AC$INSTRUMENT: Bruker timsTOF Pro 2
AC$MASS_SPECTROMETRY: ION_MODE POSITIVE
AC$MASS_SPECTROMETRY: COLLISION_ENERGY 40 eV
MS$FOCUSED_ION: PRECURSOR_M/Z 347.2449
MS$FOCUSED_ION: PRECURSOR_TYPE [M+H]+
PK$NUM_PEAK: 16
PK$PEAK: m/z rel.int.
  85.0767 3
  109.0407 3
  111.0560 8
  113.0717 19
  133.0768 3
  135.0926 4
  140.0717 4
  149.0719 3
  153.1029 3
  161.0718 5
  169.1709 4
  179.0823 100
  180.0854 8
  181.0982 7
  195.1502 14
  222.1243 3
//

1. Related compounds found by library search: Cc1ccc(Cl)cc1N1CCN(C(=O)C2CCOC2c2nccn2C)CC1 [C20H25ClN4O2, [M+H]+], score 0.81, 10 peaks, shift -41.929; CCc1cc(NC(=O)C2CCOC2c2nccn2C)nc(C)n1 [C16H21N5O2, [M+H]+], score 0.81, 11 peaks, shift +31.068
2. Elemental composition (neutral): C19H30N4O2
3. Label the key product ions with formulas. 195.1502 C11H19N2O+; 181.0982 C9H13N2O2+; 179.0823 C9H11N2O2+; 161.0718 C9H9N2O+; 140.0717 C7H10NO2+; 135.0926 C8H11N2+; 113.0717 C5H9N2O+; 111.0560 C5H7N2O+
4. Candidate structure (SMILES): Cn1ccnc1C1OCCC1C(=O)N1CCN(C2CCCCC2)CC1
